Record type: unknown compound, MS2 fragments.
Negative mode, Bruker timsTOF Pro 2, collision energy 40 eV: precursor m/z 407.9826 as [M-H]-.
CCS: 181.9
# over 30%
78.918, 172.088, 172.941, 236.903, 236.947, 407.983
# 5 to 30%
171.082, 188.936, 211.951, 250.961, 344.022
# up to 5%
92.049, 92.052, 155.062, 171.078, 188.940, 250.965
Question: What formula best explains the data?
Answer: C16H13BrFN3O2S
Question: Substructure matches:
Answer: aniline nitrogen; sulfonamide; benzene ring; pyrazole; aryl fluoride; aryl bromide
Question: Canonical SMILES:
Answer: n1(-c2ccccc2)nc(C)cc1NS(=O)(=O)c1ccc(Br)c(F)c1
